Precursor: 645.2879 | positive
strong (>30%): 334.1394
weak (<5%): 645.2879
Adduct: [2M+Na]+. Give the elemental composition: C15H17N7O. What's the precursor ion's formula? C30H34N14NaO2+. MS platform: Bruker timsTOF Pro 2. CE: 20/40/60 eV combined. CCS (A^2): 274.2.
